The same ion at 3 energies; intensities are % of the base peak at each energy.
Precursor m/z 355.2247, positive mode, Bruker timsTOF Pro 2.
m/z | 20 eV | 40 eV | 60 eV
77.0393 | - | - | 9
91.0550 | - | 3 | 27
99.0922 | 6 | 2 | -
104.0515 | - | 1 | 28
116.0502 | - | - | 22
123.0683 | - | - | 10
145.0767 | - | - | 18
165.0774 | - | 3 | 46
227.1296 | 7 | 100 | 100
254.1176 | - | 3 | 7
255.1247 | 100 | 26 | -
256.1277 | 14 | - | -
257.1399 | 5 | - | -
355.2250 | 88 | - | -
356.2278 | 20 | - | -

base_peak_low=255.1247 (C14H15N4O+); base_peak_high=227.1296 (C13H15N4+)
What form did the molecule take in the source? [M+H]+
Interpreted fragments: 255.1247 C14H15N4O+, 227.1296 C13H15N4+, 165.0774 C7H9N4O+, 145.0767 C9H9N2+, 116.0502 C8H6N+, 104.0515 C7H6N+, 91.0550 C7H7+
Give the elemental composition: C19H26N6O
What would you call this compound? N-(5-cyclopropyl-4-methyl-4H-1,2,4-triazol-3-yl)-4-[(4-methylpiperazin-1-yl)methyl]benzamide
SMILES: c1cc(CN2CCN(C)CC2)ccc1C(=O)Nc1nnc(C2CC2)n1C
